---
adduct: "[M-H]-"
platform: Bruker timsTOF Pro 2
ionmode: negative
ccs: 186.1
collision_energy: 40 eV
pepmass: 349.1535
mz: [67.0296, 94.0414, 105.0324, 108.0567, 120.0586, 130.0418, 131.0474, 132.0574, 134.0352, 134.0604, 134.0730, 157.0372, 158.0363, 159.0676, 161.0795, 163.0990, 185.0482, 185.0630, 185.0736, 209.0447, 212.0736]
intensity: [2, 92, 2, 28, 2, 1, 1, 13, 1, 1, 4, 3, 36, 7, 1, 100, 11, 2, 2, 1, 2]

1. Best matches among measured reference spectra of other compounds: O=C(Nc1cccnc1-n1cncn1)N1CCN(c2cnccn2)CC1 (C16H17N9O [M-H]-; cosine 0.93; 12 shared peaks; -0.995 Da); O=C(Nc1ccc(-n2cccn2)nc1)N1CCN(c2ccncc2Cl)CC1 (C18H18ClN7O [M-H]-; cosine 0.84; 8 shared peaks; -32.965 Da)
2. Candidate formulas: C15H27ClN2O5 (-0.2 ppm), C17H18N8O (+1.2 ppm), C15H27ClF4O2 (-8.0 ppm), C9H25ClF2N8S (+8.1 ppm); 54 CHNOPSFCl formulas within 10 ppm
3. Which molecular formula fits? C17H18N8O
4. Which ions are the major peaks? 163.0990 C8H11N4-, 158.0363 C8H4N3O-, 132.0574 C7H6N3-, 108.0567 C5H6N3-, 94.0414 C4H4N3-
5. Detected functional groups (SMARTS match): urea; pyridine; piperazine; pyrazole
6. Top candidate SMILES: O=C(Nc1cccnc1-n1cccn1)N1CCN(c2cnccn2)CC1
